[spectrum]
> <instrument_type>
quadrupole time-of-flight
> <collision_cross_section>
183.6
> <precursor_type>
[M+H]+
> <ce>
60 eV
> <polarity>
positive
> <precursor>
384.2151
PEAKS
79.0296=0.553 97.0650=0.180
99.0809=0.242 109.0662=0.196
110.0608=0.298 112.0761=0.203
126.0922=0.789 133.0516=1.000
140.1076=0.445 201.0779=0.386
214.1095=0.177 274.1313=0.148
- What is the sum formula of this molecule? C19H25N7O2
- Structure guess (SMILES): COC1(c2nc(-c3cnccn3)no2)CCN(CCCn2ccnc2C)CC1
- Title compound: 2-(5-{4-methoxy-1-[3-(2-methyl-1H-imidazol-1-yl)propyl]piperidin-4-yl}-1,2,4-oxadiazol-3-yl)pyrazine
